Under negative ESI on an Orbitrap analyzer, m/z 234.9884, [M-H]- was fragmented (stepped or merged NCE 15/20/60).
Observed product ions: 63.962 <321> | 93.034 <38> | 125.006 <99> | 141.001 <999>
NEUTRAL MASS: 235.9955
PRECURSOR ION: C8H5F2O4S-
FORMULA: C8H6F2O4S
GROUPS: carboxylic acid; benzene ring
SMILES: O=C(O)c1ccccc1S(=O)(=O)C(F)F
